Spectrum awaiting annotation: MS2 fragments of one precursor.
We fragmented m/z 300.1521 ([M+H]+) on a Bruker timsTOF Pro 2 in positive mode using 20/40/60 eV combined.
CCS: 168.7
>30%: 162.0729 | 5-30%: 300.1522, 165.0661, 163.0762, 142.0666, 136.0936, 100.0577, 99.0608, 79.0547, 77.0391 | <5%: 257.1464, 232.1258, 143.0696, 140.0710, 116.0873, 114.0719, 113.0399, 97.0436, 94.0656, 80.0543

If [M+H]+ is correct, the neutral compound is 300.1521 - 1.0073 = 299.1448 Da.
With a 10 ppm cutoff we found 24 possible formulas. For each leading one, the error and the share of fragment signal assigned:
C15H23FNO2P -0.7 ppm, 48%
C14H19F2N3O2 +1.0 ppm, 95%
C11H20F3N3O3 -2.9 ppm, 58%
C12H24F2NO3P -4.6 ppm, 63%
C7H16F3N9O +6.1 ppm, 80%
The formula C14H19F2N3O2 best accounts for the observed fragments, at +1.0 ppm and RDBE 6.
Given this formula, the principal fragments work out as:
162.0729 C7H10F2NO+, loss of C7H10N2O
142.0666 C7H9FNO+, loss of C7H11FN2O
136.0936 C6H12F2N+, loss of C8H8N2O2
99.0608 C6H8F+, loss of C8H12FN3O2
79.0547 C6H7+, loss of C8H13F2N3O2
Fragment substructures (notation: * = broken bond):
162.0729 *C(=O)N1CCCC(F)(F)CC1
136.0936 *N1CCCC(F)(F)CC1
The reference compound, Cc1noc(C2CC2)c1NC(=O)N1CCCC(F)(F)CC1, has the formula C14H19F2N3O2.
